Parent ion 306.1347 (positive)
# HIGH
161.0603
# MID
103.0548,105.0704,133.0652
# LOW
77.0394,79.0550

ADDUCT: [M+H]+
NEUTRAL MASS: 305.1263
CANDIDATE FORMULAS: C9H19N7O3S (+1.4 ppm), C9H17ClFN9 (-1.7 ppm), C16H19NO5 (+3.6 ppm); 30 CHNOPSFCl formulas within 10 ppm
FORMULA: C16H19NO5
SMILES: CC1CN(C(=O)c2ccc3c(c2)CCOC3)CC(C(=O)O)O1
INSTRUMENT: Bruker timsTOF Pro 2
COLLISION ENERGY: 40 eV
